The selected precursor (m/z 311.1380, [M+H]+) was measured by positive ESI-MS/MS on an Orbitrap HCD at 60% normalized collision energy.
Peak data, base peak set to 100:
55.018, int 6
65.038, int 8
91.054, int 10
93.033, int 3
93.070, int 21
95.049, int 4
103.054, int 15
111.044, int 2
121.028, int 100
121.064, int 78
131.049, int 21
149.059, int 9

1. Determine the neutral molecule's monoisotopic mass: 310.1317
2. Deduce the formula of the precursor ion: C18H19N2O3+
3. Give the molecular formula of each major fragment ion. 131.049 C9H7O+; 121.064 C8H9O+; 121.028 C7H5O2+; 103.054 C8H7+; 93.070 C7H9+
4. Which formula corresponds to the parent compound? C18H18N2O3
5. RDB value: 11
6. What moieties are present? amide; benzene ring
7. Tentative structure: CCOc1ccccc1C(=O)N1c2ccccc2CC1C(N)=O
